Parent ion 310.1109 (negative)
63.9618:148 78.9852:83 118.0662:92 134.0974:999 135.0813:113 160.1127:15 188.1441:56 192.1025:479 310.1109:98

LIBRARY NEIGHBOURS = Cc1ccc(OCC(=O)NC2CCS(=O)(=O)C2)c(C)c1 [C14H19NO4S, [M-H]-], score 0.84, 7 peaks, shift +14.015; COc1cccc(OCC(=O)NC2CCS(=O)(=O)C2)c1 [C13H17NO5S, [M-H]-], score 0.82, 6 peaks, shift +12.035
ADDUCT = [M-H]-
NEUTRAL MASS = 311.1191
FORMULA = C15H21NO4S
PRECURSOR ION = C15H20NO4S-
FRAGMENTS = 192.1025 C11H14NO2-; 135.0813 C9H11O-; 134.0974 C9H12N-; 118.0662 C8H8N-; 63.9618 O2S-
SMILES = CC(C)c1ccc(OCC(=O)NC2CCS(=O)(=O)C2)cc1
INSTRUMENT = Orbitrap ID-X, MSn scans merged into one pseudo-MS2
COLLISION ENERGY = NCE 20/30/40/60 merged
